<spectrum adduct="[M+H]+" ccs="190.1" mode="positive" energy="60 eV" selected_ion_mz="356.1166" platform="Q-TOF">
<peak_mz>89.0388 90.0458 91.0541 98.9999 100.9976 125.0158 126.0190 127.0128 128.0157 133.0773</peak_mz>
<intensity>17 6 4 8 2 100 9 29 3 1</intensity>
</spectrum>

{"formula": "C19H18ClN3O2", "smiles": "Cc1ccc(-c2noc(CCC(=O)NCc3cccc(Cl)c3)n2)cc1"}
